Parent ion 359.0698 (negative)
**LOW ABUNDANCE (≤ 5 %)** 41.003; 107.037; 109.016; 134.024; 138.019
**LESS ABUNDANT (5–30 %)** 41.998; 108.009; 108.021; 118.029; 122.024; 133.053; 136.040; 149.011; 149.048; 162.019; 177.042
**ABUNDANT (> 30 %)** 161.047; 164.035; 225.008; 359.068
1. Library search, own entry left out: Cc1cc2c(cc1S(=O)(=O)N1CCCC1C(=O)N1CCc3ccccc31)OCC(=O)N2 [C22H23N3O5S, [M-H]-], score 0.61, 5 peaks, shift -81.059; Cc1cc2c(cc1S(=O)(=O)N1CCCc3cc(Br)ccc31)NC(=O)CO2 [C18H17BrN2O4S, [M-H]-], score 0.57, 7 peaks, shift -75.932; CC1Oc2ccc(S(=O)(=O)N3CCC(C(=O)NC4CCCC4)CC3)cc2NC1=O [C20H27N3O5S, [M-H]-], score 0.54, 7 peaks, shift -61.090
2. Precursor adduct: [M-H]-
3. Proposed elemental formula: C17H16N2O5S
4. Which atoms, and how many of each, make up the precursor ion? C17H15N2O5S-
5. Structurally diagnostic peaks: 41.998 = cyanate
6. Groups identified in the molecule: lactam; aniline nitrogen; sulfonamide; benzene ring
7. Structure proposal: CC1Oc2ccc(S(=O)(=O)N3CCOc4ccccc43)cc2NC1=O
8. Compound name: 6-(2,3-dihydro-4H-1,4-benzoxazin-4-ylsulfonyl)-2-methyl-2H-1,4-benzoxazin-3(4H)-one
9. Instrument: Orbitrap ID-X, MSn scans merged into one pseudo-MS2
10. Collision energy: stepped or merged NCE 20/30/40/60
